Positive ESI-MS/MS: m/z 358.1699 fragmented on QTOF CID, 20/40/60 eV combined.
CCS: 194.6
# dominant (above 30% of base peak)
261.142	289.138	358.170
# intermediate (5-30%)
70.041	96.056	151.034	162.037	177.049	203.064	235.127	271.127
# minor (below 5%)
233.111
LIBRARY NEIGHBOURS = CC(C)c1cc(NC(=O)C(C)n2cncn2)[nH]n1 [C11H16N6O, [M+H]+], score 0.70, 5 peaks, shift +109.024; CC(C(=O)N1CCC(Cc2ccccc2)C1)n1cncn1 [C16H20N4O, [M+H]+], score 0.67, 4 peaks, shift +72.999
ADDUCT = [M+H]+
NEUTRAL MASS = 357.1623
FORMULA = C18H23N5OS
PRECURSOR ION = C18H24N5OS+
FRAGMENTS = 289.138 C16H21N2OS+; 271.127 C16H19N2S+; 261.142 C15H21N2S+; 235.127 C13H19N2S+; 177.049 C9H9N2S+
SMILES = CC(C)(C)C1CCc2c(sc(NC(=O)C(C)n3cncn3)c2C#N)C1
NAME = N-(6-tert-butyl-3-cyano-4,5,6,7-tetrahydro-1-benzothiophen-2-yl)-2-(1H-1,2,4-triazol-1-yl)propanamide
